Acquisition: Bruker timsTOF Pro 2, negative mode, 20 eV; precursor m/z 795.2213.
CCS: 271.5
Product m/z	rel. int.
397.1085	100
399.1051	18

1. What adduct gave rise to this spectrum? [2M-H]-
2. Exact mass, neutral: 398.1146
3. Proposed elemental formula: C20H19ClN4O3
